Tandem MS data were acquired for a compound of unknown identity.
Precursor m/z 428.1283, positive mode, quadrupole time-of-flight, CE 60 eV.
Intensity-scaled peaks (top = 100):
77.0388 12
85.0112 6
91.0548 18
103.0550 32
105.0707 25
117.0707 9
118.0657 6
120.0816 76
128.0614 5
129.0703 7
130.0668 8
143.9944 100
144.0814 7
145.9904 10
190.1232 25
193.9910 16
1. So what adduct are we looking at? [M+H]+
2. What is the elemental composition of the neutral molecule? C19H23F2N3O2S2
3. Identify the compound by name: 2-{2-[(difluoromethyl)sulfanyl]-4-methyl-1,3-thiazol-5-yl}-N-[2-(morpholin-4-yl)-1-phenylethyl]acetamide
4. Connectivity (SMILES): Cc1nc(SC(F)F)sc1CC(=O)NC(CN1CCOCC1)c1ccccc1
